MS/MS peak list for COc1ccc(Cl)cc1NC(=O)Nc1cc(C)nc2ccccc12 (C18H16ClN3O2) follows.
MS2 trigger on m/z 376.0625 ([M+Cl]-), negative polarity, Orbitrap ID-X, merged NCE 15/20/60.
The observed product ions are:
140.9987 [38%]; 156.0222 [13%]; 157.0771 [100%]; 340.0845 [56%]
